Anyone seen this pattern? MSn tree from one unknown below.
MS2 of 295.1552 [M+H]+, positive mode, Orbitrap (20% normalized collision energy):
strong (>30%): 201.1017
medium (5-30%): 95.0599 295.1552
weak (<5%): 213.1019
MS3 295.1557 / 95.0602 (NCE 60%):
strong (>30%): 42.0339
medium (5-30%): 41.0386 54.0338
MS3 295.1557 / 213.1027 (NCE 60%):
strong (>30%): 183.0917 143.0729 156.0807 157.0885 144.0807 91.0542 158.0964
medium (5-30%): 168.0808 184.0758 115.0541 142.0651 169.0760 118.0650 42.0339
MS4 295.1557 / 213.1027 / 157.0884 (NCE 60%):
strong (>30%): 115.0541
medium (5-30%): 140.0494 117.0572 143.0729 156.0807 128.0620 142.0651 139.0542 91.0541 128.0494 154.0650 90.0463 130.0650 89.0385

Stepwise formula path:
C17H19N4O+, minus C12H12N2O gives C5H7N2+
C17H19N4O+, minus C4H6N2 gives C13H13N2O+, minus C2H2NO gives C11H11N+
Composition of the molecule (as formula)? C17H18N4O. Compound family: N-alkylindoles. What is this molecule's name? alosetron. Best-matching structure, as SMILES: Cc1[nH]cnc1CN1CCc2c(c3ccccc3n2C)C1=O.
